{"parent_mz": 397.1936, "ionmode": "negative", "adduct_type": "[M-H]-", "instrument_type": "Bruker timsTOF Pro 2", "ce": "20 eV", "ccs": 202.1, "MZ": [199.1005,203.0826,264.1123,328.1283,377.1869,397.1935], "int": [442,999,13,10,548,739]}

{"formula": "C23H27FN2O3", "neutral_losses": "FH (hydrogen fluoride) to 377.1869", "smiles": "O=C(NC(c1ccccc1F)C1CCCC1)C1CCN(C(=O)c2ccco2)CC1"}
